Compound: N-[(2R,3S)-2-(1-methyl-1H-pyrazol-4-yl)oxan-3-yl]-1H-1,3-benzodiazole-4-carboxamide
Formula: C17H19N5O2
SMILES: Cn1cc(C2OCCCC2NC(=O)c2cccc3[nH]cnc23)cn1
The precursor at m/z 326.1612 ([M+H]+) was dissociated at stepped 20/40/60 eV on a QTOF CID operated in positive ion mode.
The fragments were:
90.0341 8 C6H4N+
95.0605 34 C5H7N2+
109.0758 5 C6H9N2+
117.0452 39 C7H5N2+
137.0710 11 C7H9N2O+
145.0400 100 C8H5N2O+
162.0665 48 C8H8N3O+
165.1027 84 C9H13N2O+
Ion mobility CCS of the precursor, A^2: 178.3
